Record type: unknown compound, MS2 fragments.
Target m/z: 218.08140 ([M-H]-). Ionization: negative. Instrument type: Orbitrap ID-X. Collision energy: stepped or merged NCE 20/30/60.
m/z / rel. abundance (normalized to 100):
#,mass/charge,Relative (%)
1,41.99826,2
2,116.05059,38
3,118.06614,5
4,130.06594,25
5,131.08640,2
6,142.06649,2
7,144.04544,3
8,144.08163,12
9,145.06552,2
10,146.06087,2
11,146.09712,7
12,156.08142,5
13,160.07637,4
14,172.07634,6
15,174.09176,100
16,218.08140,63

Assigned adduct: [M-H]-. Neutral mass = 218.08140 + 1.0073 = 219.0887 Da.
How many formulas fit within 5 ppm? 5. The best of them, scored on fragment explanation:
C7H14ClN5O -0.1 ppm, 6%
C6H14N5O2P +0.8 ppm, 91%
C10H15F2NS -3.0 ppm, 6%
C12H13NO3 -4.0 ppm, 100%
With C12H13NO3, the peak at m/z 146.09712 becomes C10H12N-; with C6H14N5O2P it stays unassigned.
Most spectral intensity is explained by C12H13NO3; it sits at -4.0 ppm with RDBE 7.
Annotated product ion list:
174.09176 C11H12NO-, loss of carbon dioxide (CO2)
172.07634 C11H10NO-, loss of formic acid (or H2O + CO) (CH2O2)
156.08142 C11H10N-, loss of CH2O3
146.09712 C10H12N-, loss of C2O3
144.08163 C10H10N-, loss of C2H2O3
130.06594 C9H8N-, loss of C3H4O3
116.05059 C8H6N-, loss of C4H6O3
With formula C12H13NO3, the structure that explains the spectrum is c12ccccc1CCCC(=O)N2CC(=O)O.
